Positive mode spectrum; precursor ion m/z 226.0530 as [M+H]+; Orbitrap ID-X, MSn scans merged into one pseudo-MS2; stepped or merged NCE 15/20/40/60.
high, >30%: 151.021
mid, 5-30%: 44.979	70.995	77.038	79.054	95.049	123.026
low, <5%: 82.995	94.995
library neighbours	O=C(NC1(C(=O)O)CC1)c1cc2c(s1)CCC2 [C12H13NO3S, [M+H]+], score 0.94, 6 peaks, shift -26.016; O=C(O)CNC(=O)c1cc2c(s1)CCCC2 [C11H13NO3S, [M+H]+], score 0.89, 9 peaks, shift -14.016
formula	C10H11NO3S
neutral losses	C2H5NO2 (glycine) to 151.021
smiles	O=C(O)CNC(=O)c1cc2c(s1)CCC2
